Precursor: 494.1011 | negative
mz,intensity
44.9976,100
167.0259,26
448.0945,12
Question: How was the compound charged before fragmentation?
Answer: [M+HCOO]-
Question: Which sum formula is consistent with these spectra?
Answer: C25H20ClNO5
Question: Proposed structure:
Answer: CC(C(=O)c1ccc(Cl)cc1)C1(O)C(=O)N(Cc2ccc3c(c2)OCO3)c2ccccc21
Question: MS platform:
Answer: Orbitrap ID-X
Question: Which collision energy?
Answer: NCE 15%
